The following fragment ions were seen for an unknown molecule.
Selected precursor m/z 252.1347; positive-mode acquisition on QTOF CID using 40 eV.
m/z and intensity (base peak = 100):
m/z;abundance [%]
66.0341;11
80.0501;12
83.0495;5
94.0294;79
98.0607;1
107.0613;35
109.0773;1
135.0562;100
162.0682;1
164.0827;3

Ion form [M+H]+; neutral M computed as 252.1347 - 1.0073 = 251.1274.
9 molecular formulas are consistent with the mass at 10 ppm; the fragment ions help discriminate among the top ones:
C12H17N3O3 +1.7 ppm, 100%
C9H18FN3O4 -2.8 ppm, 96%
C10H22NO4P -4.9 ppm, 59%
C11H22ClNO3 -5.6 ppm, 56%
C12H17N3O3 (+1.7 ppm, RDBE 6) gives the best fit to the product ions.
Fragment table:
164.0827 C8H10N3O+, loss of C4H8O2
135.0562 C7H7N2O+, loss of C5H11NO2
107.0613 C6H7N2+, loss of C6H11NO3
94.0294 C5H4NO+, loss of C7H14N2O2
83.0495 C5H7O+, loss of C7H11N3O2
80.0501 C5H6N+, loss of C7H12N2O3
66.0341 C4H4N+, loss of C8H14N2O3
In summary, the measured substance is Cc1ncc(C(=O)NCC2(O)CCOC2)c(C)n1, of composition C12H17N3O3.
